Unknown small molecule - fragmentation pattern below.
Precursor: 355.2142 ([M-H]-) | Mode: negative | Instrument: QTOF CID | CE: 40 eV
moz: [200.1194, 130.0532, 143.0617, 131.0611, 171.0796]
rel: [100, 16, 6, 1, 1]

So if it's [M-H]-, the molecule itself is 355.2142 + 1.0073 = 356.2215 Da.
Formula: C20H28N4O2, +0.7 ppm, RDBE 9 (one of 33 candidates at 10 ppm).
Given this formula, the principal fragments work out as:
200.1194 C12H14N3-, loss of C8H13NO2
143.0617 C9H7N2-, loss of C11H20N2O2
130.0532 C8H6N2-, loss of C12H21N2O2
Answer: C20H28N4O2, O=C(NCCC1CCCOC1)N1CCN(c2cccc3[nH]ccc23)CC1
